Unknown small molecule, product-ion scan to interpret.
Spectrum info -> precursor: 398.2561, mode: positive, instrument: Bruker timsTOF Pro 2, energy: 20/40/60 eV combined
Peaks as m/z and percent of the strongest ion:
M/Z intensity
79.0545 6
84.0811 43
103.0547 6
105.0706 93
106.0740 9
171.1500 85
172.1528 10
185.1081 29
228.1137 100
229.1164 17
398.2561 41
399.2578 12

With [M+H]+ as the ion type, we get M = 398.2561 - 1.0073 = 397.2488.
10 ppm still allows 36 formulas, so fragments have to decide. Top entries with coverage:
C19H32FN5O3 -0.2 ppm, 63%
C20H36N3O3P -1.5 ppm, 59%
C22H31N5O2 +2.6 ppm, 90%
C17H29F2N9 -6.5 ppm, 67%
C20H30F3N5 +8.8 ppm, 67%
m/z 171.1500 fits C22H31N5O2 (as C9H19N2O+) and rules out C17H29F2N9.
C22H31N5O2 (+2.6 ppm, RDBE 10) gives the best fit to the product ions.
Given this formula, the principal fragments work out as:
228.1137 C13H14N3O+, loss of C9H18N2O
185.1081 C12H13N2+, loss of C10H19N3O2
171.1500 C9H19N2O+, loss of C13H13N3O
105.0706 C8H9+, loss of C14H23N5O2
103.0547 C8H7+, loss of C14H25N5O2
84.0811 C5H10N+, loss of C17H22N4O2
79.0545 C6H7+, loss of C16H25N5O2
Which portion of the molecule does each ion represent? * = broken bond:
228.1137 *C(=O)NCc1nccn1CCc1ccccc1
185.1081 *Cc1nccn1CCc1ccccc1
171.1500 *N1CCCC1CN1CCOCC1
105.0706 *CCc1ccccc1
The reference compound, C(Cn1ccnc1CNC(=O)N1CCCC1CN1CCOCC1)c1ccccc1, has the formula C22H31N5O2.
